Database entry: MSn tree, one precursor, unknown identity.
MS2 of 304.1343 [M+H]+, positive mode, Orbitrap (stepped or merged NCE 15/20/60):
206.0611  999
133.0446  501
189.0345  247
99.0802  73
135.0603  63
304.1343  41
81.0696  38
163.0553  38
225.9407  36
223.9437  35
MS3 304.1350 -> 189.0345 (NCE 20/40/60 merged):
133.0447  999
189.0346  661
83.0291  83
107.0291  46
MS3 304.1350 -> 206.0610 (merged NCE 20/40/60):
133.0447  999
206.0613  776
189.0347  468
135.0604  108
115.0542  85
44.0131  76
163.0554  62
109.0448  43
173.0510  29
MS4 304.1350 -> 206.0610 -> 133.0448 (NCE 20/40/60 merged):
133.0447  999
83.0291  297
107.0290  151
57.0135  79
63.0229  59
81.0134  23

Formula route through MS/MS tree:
C17H19FNO3+ -(C6H13NO)-> C11H6FO2+
C17H19FNO3+ -(C6H10O)-> C11H9FNO2+ -(C2H3NO2)-> C9H6F+
1. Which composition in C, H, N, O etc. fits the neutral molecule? C17H18FNO3
2. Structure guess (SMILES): CC1(NC(=O)c2ccc(-c3ccc(F)cc3)o2)CCOCC1
